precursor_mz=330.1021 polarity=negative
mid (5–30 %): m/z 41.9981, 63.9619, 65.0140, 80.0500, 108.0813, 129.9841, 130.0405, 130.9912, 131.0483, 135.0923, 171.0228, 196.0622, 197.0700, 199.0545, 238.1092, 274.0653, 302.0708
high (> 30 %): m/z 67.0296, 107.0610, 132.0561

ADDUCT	[M-H]-
NEUTRAL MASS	331.1103
FORMULA	C15H17N5O2S
SMILES	O=S(=O)(Nc1cccc2cn[nH]c12)c1ccnn1CC1CCC1
INSTRUMENT	Orbitrap ID-X
COLLISION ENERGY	NCE 60%
